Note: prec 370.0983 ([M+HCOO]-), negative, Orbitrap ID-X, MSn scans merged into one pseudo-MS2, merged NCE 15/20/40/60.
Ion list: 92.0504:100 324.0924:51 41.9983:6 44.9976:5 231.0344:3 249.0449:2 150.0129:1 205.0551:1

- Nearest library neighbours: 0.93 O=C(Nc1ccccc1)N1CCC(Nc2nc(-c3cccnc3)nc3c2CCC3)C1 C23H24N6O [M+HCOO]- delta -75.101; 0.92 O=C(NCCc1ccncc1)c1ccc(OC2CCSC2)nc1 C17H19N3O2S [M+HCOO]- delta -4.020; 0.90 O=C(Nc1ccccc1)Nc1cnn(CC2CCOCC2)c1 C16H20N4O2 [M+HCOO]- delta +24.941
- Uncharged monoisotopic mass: 325.0997
- Formulas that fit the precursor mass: C16H15N5OS (+1.1 ppm), C12H18ClF2N3O3 (-1.2 ppm), C8H16F5N5OS (+1.6 ppm), C13H13F2N5O3 (+4.5 ppm); 28 CHNOPSFCl formulas within 5 ppm
- Give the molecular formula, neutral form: C16H15N5OS
- Interpreted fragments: 324.0924 C16H14N5OS-; 92.0504 C6H6N-; 41.9983 CNO-
- Output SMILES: O=C(Cc1cccnc1)NC1CN(c2ncnc3ccsc23)C1
